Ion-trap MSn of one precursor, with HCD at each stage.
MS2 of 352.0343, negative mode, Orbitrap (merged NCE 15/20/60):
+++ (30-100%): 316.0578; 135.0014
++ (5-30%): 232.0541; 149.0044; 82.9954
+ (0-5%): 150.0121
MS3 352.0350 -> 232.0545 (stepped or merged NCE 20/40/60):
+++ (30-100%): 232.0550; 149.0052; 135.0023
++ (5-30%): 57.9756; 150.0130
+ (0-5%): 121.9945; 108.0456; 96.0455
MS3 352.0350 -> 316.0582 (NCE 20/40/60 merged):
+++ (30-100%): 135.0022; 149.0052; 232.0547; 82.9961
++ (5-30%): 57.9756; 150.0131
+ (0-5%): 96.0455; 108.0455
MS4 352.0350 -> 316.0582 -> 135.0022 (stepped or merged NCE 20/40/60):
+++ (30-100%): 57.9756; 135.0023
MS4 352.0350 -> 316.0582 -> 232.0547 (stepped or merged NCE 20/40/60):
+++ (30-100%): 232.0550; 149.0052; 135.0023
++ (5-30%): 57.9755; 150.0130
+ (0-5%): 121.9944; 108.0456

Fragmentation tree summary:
C15H15ClN3OS2- -(C4H5ClS)-> C11H10N3OS-
C15H15ClN3OS2- -(ClH)-> C15H14N3OS2- -(C9H11NOS)-> C6H3N2S-
C15H15ClN3OS2- -(ClH)-> C15H14N3OS2- -(C4H4S)-> C11H10N3OS-
Q: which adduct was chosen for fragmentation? [M+Cl]-. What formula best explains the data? C15H15N3OS2. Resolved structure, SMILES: OC(CNc1nc2cnccc2s1)(c1cccs1)C1CC1.
